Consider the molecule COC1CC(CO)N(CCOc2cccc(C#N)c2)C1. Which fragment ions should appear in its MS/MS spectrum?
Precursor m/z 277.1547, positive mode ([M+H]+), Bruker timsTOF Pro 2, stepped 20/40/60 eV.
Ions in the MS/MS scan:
```text
91.0550[4] C7H7+
102.0350[4] C7H4N+
108.0816[5] C7H10N+
116.0502[3] C8H6N+
118.0661[4] C8H8N+
146.0611[5] C9H8NO+
189.1031[3] C11H13N2O+
201.1031[7] C12H13N2O+
227.1188[8] C14H15N2O+
245.1294[57] C14H17N2O2+
259.1448[17] C15H19N2O2+
277.1553[100] C15H21N2O3+
```
